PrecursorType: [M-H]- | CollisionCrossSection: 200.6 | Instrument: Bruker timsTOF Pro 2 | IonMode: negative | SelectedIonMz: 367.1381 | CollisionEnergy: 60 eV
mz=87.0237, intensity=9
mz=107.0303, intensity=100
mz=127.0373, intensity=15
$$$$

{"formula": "C20H18F2N4O", "fragments": "127.0373 C7H5F2-, 107.0303 C7H4F-, 87.0237 C7H3-", "smiles": "Cc1cc(F)c(C(=O)Nc2ccc(-c3nnc4n3CCCC4)cc2)c(F)c1", "name": "2,6-difluoro-4-methyl-N-(4-{5H,6H,7H,8H-[1,2,4]triazolo[4,3-a]pyridin-3-yl}phenyl)benzamide"}
